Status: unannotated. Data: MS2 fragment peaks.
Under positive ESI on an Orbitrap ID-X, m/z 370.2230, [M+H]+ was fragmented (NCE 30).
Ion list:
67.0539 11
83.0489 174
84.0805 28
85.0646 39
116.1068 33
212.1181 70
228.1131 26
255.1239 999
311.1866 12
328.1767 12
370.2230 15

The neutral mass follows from [M+H]+ as 370.2230 - 1.0073 = 369.2157 Da.
Within 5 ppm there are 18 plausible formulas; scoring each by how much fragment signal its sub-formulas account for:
C12H31N7O4S -0.3 ppm, 100%
C19H31NO6 +1.6 ppm, 93%
C20H27N5O2 -2.0 ppm, 100%
C11H29FN9O2P -2.3 ppm, 100%
C12H29ClFN9O -2.8 ppm, 95%
Equal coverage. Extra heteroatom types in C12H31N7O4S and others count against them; C20H27N5O2 stands (-2.0 ppm, RDBE 10).
Fragment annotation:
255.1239 C14H15N4O+, loss of C6H13NO
212.1181 C13H14N3+, loss of C7H14N2O2
116.1068 C6H14NO+, loss of C14H14N4O
85.0646 C5H9O+, loss of C15H19N5O
83.0489 C5H7O+, loss of C15H21N5O
Interpreted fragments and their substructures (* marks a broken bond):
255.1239 *C(=O)N1CCC(c2nc(-c3ccccc3)n[nH]2)CC1
212.1181 *CCC(CC*)c1nc(-c2ccccc2)n[nH]1
116.1068 *N(C)C1CCOCC1
85.0646 *C1CCOCC1
Candidate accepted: O1CCC(N(C)C(=O)N2CCC(c3nc(-c4ccccc4)n[nH]3)CC2)CC1, C20H27N5O2.
